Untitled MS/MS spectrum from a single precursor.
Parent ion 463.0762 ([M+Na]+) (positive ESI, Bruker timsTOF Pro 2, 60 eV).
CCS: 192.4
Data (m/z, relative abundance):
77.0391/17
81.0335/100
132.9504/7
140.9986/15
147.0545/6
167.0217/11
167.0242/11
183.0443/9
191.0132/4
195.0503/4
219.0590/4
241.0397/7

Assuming [M+Na]+, what neutral mass results? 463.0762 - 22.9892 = 440.0870 Da.
Considering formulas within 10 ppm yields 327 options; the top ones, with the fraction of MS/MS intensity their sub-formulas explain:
C12H16ClF3N10OS 0.0 ppm, 100%
C15H17F4N4O5P -0.7 ppm, 100%
C22H20N2O4S2 +1.2 ppm, 100%
Equal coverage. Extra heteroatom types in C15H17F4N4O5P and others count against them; C22H20N2O4S2 stands (+1.2 ppm, RDBE 14).
Going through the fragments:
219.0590 C11H11N2OS+, loss of C11H9NaO3S
167.0217 C8H4N2NaO+, loss of C14H16O3S2
147.0545 C8H7N2O+, loss of C14H13NaO3S2
81.0335 C5H5O+, loss of C17H15N2NaO3S2
77.0391 C6H5+, loss of C16H15N2NaO4S2; phenyl
Identification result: 2-{[3-(benzenesulfonyl)propyl]sulfanyl}-3-[(furan-2-yl)methyl]-3,4-dihydroquinazolin-4-one (C22H20N2O4S2) with SMILES O=c1c2ccccc2nc(SCCCS(=O)(=O)c2ccccc2)n1Cc1ccco1.
